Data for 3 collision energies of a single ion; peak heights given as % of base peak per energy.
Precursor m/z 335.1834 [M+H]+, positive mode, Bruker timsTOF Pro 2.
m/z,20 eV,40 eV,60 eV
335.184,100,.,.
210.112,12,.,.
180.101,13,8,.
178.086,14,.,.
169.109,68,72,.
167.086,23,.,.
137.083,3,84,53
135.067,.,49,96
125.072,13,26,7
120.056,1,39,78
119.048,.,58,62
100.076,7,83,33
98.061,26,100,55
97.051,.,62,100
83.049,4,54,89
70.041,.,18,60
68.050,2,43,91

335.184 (C15H23N6O3+) is most intense at low collision energy but is overtaken by 97.051 (C3H5N4+) at high collision energy.
1. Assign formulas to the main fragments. 169.109 C7H13N4O+; 137.083 C6H9N4+; 135.067 C6H7N4+; 125.072 C6H9N2O+; 120.056 C6H6N3+; 100.076 C5H10NO+; 98.061 C5H8NO+; 97.051 C3H5N4+
2. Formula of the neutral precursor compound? C15H22N6O3
3. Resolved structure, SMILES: COC1CC(c2ncn[nH]2)N(C(=O)COc2c(C)nn(C)c2C)C1
